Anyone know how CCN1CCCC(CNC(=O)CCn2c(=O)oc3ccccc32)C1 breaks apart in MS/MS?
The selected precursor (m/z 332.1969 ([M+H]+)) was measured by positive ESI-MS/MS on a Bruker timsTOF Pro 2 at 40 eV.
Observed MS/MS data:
<peaks>
72.0810, 0.11;
77.0388, 0.05;
81.0705, 0.03;
84.0808, 0.03;
98.0967, 0.17;
112.1127, 0.13;
124.1125, 0.23;
126.1282, 0.68;
136.0396, 0.15;
143.1544, 0.05;
148.0398, 1.00;
152.1076, 0.02;
179.1545, 0.02;
190.0506, 0.18;
192.0663, 0.05;
197.1655, 0.82;
332.1979, 0.47
</peaks>
Ion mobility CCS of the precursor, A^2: 174.8
